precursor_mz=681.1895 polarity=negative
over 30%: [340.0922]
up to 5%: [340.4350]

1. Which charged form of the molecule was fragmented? [2M-H]-
2. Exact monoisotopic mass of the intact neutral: 341.0987
3. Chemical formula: C15H14F3N3O3
4. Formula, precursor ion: C30H27F6N6O6-
5. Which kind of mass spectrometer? Bruker timsTOF Pro 2
6. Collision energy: 20 eV
7. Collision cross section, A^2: 263.6
